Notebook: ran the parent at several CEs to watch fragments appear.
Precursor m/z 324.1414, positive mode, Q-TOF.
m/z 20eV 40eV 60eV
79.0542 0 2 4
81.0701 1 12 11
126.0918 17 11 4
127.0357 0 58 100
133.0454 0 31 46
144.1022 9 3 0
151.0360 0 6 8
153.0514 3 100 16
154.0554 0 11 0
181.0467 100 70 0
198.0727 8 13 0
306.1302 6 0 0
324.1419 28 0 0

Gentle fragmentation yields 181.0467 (C10H7F2O+) as the main ion, while stronger fragmentation makes 127.0357 (C7H5F2+) the main ion.
Q: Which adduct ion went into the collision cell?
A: [M+H]+
Q: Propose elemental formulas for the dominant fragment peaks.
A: 198.0727 C10H10F2NO+, 181.0467 C10H7F2O+, 153.0514 C9H7F2+, 133.0454 C9H6F+, 127.0357 C7H5F2+, 126.0918 C7H12NO+, 81.0701 C6H9+
Q: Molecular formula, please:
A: C17H19F2NO3
Q: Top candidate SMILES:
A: c1ccc(F)c(C2CC2C(=O)NC2CCC(C(=O)O)CC2)c1F
